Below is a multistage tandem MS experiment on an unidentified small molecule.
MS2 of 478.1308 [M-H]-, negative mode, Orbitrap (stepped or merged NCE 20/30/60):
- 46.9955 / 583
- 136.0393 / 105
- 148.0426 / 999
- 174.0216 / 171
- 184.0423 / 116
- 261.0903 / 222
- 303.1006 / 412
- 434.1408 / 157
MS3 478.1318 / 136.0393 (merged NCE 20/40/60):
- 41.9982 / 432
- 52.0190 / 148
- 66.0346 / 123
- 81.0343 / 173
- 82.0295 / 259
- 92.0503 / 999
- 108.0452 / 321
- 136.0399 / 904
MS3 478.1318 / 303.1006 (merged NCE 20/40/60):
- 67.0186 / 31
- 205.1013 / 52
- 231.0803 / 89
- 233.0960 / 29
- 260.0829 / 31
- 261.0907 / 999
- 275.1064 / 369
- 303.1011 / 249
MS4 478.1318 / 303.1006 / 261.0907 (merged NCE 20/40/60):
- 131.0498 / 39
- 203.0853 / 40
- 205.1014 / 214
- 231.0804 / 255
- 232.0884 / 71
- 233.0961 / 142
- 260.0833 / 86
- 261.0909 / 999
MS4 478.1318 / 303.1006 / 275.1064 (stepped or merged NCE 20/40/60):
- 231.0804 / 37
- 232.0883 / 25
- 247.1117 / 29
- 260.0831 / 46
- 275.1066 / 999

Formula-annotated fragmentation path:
C26H24NO6S-, minus C6H9NO3S gives C20H15O3-, minus C2H2O gives C18H13O2-
C26H24NO6S-, minus C6H9NO3S gives C20H15O3-, minus CO gives C19H15O2-
Best-fit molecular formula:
C26H25NO6S
What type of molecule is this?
Organoheterocyclic compounds / Benzofurans
Any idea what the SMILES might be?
CSCCC(NC(=O)Cc1c(C)c2cc3c(-c4ccc(C)cc4)coc3cc2oc1=O)C(=O)O
Structure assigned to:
EiM07-29218
